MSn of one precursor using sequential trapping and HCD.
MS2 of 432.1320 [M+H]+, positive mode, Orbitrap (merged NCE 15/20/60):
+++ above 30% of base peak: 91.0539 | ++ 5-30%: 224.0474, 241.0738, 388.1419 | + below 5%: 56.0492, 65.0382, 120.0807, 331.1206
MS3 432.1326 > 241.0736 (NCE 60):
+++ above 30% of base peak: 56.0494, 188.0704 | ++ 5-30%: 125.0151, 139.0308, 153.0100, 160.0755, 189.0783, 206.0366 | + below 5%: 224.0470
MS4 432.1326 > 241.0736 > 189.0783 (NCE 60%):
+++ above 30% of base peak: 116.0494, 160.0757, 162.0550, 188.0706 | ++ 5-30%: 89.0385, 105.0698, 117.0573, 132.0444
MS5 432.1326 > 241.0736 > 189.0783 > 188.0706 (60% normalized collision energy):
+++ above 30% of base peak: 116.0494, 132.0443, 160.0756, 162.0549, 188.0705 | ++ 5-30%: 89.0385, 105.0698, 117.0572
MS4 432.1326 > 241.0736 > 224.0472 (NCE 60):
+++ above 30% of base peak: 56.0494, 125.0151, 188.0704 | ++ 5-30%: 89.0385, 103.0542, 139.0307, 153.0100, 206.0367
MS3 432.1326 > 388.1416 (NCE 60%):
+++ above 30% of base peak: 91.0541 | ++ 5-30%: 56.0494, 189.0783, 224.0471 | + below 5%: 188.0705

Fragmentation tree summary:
C21H23ClN3O5+ -(C10H9NO3)-> C11H14ClN2O2+ -(H3N)-> C11H11ClNO2+
C21H23ClN3O5+ -(CO2)-> C20H23ClN3O3+
formula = C21H22ClN3O5
smiles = C1(=O)COc2ccc(Cl)cc2CN1CCNC(=O)CNC(=O)OCc1ccccc1
